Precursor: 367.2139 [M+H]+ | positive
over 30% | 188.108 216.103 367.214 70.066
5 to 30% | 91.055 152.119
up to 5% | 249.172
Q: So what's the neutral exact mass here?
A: 366.2056
Q: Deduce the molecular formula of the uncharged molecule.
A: C21H26N4O2
Q: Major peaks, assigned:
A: 216.103 C13H14NO2+; 188.108 C12H14NO+; 152.119 C8H14N3+; 91.055 C7H7+; 70.066 C4H8N+
Q: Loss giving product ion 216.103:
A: C8H13N3
Q: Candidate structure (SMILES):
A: O=C(C1CCCN1C(=O)Cc1ccccc1)N1CCC(n2cccn2)CC1
Q: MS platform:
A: Bruker timsTOF Pro 2
Q: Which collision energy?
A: 20/40/60 eV combined
Q: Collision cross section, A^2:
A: 181.6
